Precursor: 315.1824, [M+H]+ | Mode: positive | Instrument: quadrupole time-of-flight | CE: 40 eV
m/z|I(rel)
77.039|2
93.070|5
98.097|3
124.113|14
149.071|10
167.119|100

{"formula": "C17H22N4O2", "smiles": "COc1ccc(-c2nnc(NC3CC4CCC(C3)N4C)o2)cc1"}
